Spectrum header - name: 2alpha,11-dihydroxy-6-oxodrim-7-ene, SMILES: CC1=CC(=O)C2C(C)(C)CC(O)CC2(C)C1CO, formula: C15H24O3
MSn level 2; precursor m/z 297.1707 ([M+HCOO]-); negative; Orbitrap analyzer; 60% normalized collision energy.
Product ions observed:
mz,intensity,formula
44.9979,376,
107.0501,114,C7H7O-
187.1123,191,C13H15O-
188.1201,355,C13H16O-
203.1073,113,C13H15O2-
203.1432,999,C14H19O-
220.1095,165,C13H16O3-
221.1537,347,C14H21O2-
